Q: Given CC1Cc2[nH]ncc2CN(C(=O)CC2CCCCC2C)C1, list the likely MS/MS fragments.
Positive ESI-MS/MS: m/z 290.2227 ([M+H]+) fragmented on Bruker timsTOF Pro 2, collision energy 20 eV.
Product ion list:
109.0764 [6]
111.1172 [2]
123.0923 [9]
135.0920 [2]
139.1123 [4]
152.1190 [100]
290.2233 [71]
